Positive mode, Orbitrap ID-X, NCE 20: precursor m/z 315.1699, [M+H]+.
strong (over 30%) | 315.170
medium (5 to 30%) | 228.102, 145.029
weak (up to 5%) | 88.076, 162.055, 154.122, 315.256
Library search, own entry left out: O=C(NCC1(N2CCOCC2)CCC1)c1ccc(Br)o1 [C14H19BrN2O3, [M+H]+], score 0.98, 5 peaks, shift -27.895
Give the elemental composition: C18H22N2O3
Which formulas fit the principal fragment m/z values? 228.102 C14H14NO2+, 145.029 C9H5O2+, 88.076 C4H10NO+
Putative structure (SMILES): O=C(NCC1(N2CCOCC2)CCC1)c1cc2ccccc2o1
